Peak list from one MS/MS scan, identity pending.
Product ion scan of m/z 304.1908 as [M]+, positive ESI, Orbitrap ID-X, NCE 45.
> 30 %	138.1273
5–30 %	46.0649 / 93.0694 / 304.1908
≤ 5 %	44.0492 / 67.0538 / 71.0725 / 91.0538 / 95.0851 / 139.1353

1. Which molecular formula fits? C18H26NO3+
2. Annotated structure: C[N+]1(C)C2CCC1CC(OC(=O)C(CO)c1ccccc1)C2
3. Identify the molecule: Methylatropine
